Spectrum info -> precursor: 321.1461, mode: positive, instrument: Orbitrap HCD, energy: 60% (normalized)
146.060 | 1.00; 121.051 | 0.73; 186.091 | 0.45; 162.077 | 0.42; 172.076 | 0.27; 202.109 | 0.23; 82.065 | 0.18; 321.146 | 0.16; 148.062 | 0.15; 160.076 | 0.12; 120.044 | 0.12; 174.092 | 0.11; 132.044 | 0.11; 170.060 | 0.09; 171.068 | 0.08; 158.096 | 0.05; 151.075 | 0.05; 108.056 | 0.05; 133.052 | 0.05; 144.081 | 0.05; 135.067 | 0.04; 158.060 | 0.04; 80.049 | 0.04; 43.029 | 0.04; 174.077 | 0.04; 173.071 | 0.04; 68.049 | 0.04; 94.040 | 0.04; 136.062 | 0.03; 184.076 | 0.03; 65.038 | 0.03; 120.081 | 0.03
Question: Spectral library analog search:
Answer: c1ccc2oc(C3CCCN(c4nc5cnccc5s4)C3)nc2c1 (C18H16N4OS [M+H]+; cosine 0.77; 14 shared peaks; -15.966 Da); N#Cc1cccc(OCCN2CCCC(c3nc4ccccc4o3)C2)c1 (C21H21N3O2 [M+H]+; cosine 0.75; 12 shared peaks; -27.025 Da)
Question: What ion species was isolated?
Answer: [M+H]+
Question: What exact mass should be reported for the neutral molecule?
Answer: 320.1386
Question: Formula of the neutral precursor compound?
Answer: C17H16N6O
Question: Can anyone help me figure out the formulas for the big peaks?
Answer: 186.091 C12H12NO+, 172.076 C11H10NO+, 162.077 C7H8N5+, 146.060 C9H8NO+, 121.051 C5H5N4+
Question: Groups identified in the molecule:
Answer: benzene ring, piperidine
Question: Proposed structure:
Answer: c1ccc2oc(C3CCCN(c4ccc5nncn5n4)C3)nc2c1
